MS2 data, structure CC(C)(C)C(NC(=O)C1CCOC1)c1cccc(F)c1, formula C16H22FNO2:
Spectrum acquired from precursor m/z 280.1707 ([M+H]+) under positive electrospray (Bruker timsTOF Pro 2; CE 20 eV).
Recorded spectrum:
[
- 280.171 | 281 [C16H23FNO2+];
- 165.108 | 632 [C11H14F+];
- 123.061 | 1000;
- 116.071 | 643 [C5H10NO2+];
- 109.045 | 264 [C7H6F+];
- 99.045 | 358 [C5H7O2+]
]
CCS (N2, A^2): 166.6
